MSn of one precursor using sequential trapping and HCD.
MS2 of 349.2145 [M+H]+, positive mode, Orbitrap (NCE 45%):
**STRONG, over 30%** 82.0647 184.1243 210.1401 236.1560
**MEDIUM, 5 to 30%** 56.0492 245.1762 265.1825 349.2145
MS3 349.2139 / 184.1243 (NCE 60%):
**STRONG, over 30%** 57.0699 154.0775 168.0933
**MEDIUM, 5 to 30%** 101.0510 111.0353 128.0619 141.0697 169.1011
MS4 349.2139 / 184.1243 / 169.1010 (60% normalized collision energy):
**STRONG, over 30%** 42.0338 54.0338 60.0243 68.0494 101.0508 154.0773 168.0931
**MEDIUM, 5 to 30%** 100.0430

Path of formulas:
C17H26FN6O+, minus C8H11N3O gives C9H15FN3+, minus CH3 gives C8H12FN3+
Question: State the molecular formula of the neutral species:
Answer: C17H25FN6O
Question: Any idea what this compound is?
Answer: 2-tert-butyl-5-fluoro-4-methyl-6-{4-[(5-methyl-1,2,4-oxadiazol-3-yl)methyl]piperazin-1-yl}pyrimidine
Question: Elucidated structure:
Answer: Cc1nc(CN2CCN(c3nc(C(C)(C)C)nc(C)c3F)CC2)no1
